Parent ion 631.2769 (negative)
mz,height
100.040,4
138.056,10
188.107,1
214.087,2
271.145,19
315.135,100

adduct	[2M-H]-
formula	C17H20N2O4
precursor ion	C34H39N4O8-
fragments	315.135 C17H19N2O4-, 271.145 C16H19N2O2-, 138.056 C7H8NO2-, 100.040 C4H6NO2-
groups	carboxylic acid, amide, lactam, benzene ring
smiles	Cc1ccc(CN2CC(C(=O)NC3(C(=O)O)CC3)CC2=O)cc1
instrument	Bruker timsTOF Pro 2
collision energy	40 eV
ccs	238.6
